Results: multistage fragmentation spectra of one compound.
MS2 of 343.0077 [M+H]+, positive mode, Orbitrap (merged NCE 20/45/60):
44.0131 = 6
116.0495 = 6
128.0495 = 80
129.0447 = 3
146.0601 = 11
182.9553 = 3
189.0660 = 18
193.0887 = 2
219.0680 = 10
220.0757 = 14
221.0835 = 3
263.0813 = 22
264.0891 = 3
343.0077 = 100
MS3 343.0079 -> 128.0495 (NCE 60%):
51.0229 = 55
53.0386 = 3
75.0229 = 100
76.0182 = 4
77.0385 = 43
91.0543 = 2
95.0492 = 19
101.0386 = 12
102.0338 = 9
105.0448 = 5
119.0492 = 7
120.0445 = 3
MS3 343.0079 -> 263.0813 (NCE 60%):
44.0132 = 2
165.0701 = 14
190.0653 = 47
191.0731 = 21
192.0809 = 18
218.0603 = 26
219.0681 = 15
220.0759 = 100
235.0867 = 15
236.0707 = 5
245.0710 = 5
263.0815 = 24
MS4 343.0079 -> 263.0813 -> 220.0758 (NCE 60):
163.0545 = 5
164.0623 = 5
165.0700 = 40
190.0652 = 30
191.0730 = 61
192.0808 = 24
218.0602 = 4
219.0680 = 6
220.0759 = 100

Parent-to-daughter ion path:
C16H12BrN2O2+ -(C7H6BrNO2)-> C9H6N+
C16H12BrN2O2+ -(BrH)-> C16H11N2O2+ -(CHNO)-> C15H10NO+
Question: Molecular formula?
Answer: C16H11BrN2O2
Question: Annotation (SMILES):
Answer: C(N)(=O)c1cc(Oc2ccc(Br)cc2)nc2ccccc12
